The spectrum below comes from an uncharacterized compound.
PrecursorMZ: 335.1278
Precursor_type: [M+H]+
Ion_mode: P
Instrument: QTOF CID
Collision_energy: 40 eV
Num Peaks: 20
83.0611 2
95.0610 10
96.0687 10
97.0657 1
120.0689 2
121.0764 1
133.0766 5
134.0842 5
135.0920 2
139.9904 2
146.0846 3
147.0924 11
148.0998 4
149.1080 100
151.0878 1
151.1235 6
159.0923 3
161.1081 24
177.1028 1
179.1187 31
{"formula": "C16H19ClN4O2", "smiles": "Cn1ccnc1C(NC(=O)c1ccc(Cl)cn1)C1CCOCC1"}
